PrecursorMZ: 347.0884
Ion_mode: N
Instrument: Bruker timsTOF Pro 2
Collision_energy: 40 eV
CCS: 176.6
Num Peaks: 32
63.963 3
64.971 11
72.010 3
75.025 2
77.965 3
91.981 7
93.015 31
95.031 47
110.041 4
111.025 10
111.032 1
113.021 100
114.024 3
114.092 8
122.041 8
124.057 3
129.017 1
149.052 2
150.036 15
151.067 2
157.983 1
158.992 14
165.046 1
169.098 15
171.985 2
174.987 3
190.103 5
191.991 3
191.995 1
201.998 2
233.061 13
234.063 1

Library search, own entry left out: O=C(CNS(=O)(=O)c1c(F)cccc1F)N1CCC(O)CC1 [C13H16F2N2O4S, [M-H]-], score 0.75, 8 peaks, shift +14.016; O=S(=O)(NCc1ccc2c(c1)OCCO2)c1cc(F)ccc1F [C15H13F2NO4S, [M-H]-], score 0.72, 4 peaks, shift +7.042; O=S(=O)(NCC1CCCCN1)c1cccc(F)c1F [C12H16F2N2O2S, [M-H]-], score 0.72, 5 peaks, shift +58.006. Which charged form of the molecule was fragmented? [M-H]-. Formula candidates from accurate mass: C14H18F2N2O4S (+0.4 ppm), C10H23ClFN4O2PS (+1.4 ppm), C13H17FN2O8 (-3.5 ppm), C9H13F5N6O3 (-3.6 ppm), C28H12 (+5.1 ppm); 107 CHNOPSFCl formulas within 10 ppm. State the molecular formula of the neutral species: C14H18F2N2O4S. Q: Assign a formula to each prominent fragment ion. 169.098 C8H13N2O2-, 158.992 C6H4FO2S-, 113.021 C6H3F2-. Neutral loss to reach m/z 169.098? C6H4F2O2S. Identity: 2-(2,6-difluorobenzenesulfonamido)-N-[(1-hydroxycyclopentyl)methyl]acetamide. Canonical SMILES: C(NS(=O)(=O)c1c(F)cccc1F)C(=O)NCC1(O)CCCC1.
